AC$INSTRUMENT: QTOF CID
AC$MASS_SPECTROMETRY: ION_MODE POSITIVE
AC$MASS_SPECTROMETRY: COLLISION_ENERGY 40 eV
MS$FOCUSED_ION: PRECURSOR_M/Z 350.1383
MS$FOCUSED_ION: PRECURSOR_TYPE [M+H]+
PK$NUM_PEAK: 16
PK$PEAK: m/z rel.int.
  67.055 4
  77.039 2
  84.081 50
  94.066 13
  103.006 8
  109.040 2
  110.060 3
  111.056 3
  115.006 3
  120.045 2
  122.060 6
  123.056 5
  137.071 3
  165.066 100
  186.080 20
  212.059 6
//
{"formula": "C16H20ClN5O2", "smiles": "O=C(Nc1noc2c1CCCC2)N1CCC(n2cc(Cl)cn2)CC1"}
